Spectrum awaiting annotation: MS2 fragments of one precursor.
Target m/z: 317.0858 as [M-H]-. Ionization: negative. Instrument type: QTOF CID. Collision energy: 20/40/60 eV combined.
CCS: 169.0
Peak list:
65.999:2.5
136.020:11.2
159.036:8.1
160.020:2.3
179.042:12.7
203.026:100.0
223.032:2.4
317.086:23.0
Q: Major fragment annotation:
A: 203.026 C10H4FN2O2-; 179.042 C9H5F2N2-; 159.036 C9H4FN2-
Q: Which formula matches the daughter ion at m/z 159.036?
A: C9H4FN2-
Q: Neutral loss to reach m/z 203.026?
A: C5H7FN2
Q: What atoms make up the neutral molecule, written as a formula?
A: C15H12F2N4O2
Q: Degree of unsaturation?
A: 11
Q: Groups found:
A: ester, benzene ring, pyrazole, aryl fluoride
Q: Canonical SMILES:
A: O=C(OCCc1cn[nH]c1)c1c[nH]nc1-c1c(F)cccc1F
